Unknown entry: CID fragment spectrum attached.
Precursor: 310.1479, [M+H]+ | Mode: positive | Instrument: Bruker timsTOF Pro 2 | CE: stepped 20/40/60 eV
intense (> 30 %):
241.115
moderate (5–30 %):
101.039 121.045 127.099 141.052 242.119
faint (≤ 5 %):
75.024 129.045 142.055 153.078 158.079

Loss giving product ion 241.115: C2H3N3. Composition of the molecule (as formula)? C14H17F2N5O. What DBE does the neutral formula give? 8. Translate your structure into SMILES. CC(Cn1cncn1)NC(=O)NCCc1cc(F)ccc1F.
